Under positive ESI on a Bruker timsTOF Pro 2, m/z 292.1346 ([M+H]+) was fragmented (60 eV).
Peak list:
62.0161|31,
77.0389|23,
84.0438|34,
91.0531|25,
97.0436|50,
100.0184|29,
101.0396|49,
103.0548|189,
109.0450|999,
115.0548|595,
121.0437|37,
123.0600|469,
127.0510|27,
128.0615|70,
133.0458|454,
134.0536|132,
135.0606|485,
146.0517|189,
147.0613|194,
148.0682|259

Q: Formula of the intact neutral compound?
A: C16H18FNO3
Q: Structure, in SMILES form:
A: CC1CCc2c(F)cccc2C1NC(=O)C1CC1C(=O)O
